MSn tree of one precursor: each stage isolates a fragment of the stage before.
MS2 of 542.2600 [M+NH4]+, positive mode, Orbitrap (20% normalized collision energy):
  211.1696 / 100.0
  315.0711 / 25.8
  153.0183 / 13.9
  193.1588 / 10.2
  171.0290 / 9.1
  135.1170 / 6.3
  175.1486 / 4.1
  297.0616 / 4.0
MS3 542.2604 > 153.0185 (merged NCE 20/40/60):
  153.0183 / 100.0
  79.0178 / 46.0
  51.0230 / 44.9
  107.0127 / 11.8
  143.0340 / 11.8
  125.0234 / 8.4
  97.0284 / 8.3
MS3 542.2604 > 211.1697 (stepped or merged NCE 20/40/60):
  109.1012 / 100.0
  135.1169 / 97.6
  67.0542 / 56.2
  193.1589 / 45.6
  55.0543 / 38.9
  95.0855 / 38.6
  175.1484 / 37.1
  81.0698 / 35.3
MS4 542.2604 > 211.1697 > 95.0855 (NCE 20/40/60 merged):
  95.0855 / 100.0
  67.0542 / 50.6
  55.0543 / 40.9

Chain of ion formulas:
C26H40NO11+ -(C19H35NO7)-> C7H5O4+
C26H40NO11+ -(C13H17NO9)-> C13H23O2+ -(C6H12O2)-> C7H11+
What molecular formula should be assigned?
C26H36O11
Chemotaxonomic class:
Lipids and lipid-like molecules > Fatty Acyls > Fatty acyl glycosides
Deduced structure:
C1(O)C(OC(C)CCC2C(C)=CC(=O)CC2(C)C)OC(COC(=O)c2cc(O)c(O)c(O)c2)C(O)C1O
